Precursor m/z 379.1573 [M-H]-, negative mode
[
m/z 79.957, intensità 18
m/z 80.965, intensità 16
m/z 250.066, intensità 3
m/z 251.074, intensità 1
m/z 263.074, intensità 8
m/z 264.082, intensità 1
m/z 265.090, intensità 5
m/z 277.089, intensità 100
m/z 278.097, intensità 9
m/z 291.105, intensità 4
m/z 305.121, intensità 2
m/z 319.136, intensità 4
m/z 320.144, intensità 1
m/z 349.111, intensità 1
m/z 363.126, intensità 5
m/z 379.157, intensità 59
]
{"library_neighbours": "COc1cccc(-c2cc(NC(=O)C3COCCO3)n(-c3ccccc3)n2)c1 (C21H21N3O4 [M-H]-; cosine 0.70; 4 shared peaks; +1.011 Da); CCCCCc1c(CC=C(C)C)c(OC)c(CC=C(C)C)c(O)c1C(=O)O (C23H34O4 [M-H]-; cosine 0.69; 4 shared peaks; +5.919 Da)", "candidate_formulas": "C14H26F5N2O2P (-1.7 ppm), C24H20N4O (+2.3 ppm), C23H25ClN2O (-2.5 ppm), C20H28O5S (-3.1 ppm), C16H29F5S2 (+3.9 ppm); 45 CHNOPSFCl formulas within 5 ppm", "formula": "C20H28O5S", "rdbe": "7", "class": "Diterpenoids", "smiles": "O=S(=O)(O)c1cc2c(cc1C(C)C)CCC1C(C)(C(=O)O)CCCC21C", "name": "Ecabet", "instrument": "Orbitrap ID-X", "collision_energy": "NCE 60"}
